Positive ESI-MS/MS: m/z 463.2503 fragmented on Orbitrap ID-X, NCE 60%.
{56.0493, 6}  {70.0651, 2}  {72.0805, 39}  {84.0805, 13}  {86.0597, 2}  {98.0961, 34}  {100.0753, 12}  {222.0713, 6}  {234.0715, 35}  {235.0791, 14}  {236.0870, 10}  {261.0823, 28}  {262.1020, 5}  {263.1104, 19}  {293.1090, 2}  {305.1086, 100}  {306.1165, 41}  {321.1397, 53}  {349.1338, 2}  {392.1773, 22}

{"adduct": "[M+H]+", "neutral_mass": "462.2431", "formula": "C27H31FN4O2", "smiles": "O=C(NCCN1CCCC1)c1cc(-c2ccc(CN3CCOCC3)cc2)nc2ccc(F)cc12"}
